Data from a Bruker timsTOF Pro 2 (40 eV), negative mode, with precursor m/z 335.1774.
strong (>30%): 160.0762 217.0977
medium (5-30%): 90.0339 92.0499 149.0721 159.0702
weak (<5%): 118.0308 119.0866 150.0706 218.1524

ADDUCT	[M-H]-
FORMULA	C21H24N2O2
SMILES	Cc1cccc(C)c1CN(C)C(=O)c1cccc(NC(=O)C2CC2)c1
NAME	3-cyclopropaneamido-N-[(2,6-dimethylphenyl)methyl]-N-methylbenzamide
